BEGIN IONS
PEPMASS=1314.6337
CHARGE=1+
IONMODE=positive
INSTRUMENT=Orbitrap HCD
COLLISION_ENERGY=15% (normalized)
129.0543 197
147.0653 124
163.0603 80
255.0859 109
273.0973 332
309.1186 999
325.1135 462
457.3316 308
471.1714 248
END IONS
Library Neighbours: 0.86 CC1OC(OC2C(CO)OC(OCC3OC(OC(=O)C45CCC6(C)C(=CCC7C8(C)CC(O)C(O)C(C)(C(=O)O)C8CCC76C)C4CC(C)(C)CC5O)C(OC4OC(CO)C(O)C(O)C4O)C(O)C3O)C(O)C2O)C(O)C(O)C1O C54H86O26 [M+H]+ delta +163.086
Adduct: [M+NH4]+
Neutral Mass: 1296.5986
Formula: C60H96O30
Precursor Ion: C60H100NO30+
Fragments: 325.1135 C12H21O10+; 309.1186 C12H21O9+; 273.0973 C12H17O7+; 163.0603 C6H11O5+; 147.0653 C6H11O4+; 129.0543 C6H9O3+
Smiles: CC1OC(OC2C(CO)OC(OCC3OC(OC(=O)C45CCC(C)(C)CC4C4=CCC6C7(C)CC(O)C(OC8OC(CO)C(O)C(O)C8O)C(C)(C(=O)O)C7CCC6(C)C4(C)CC5)C(OC4OC(CO)C(O)C(O)C4O)C(O)C3O)C(O)C2O)C(O)C(O)C1O
